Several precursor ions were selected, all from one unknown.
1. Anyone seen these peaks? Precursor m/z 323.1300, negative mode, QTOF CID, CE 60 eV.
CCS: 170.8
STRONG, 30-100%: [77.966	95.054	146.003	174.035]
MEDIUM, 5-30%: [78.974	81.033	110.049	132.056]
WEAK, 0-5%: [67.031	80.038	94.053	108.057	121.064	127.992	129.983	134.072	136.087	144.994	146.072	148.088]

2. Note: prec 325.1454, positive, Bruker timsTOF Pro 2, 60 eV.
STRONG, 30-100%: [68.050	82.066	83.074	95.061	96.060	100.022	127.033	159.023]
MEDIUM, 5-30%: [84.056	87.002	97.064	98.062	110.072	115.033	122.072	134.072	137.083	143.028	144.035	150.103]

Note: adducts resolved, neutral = 324.1373 from 323.1300 as [M-H]-; 324.1381 from 325.1454 as [M+H]+.
- State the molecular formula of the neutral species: C13H20N6O2S
- Which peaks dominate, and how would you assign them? from the [M-H]- precursor, 174.035 C5H8N3O2S-, 146.003 C3H4N3O2S-, 132.056 C7H6N3-, 78.974 HNO2S-, 77.966 NO2S-
- Compound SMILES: CCn1cnc(S(=O)(=O)N2CCCCC2c2n[nH]c(C)n2)c1
